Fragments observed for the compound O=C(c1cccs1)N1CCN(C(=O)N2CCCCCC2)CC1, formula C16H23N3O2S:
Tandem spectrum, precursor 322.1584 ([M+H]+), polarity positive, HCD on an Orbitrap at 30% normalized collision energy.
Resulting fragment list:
55.0542 (I=7) C4H7+
83.0855 (I=11) C6H11+
98.0965 (I=7) C6H12N+
110.9902 (I=2) C5H3OS+
126.0915 (I=100) C7H12NO+
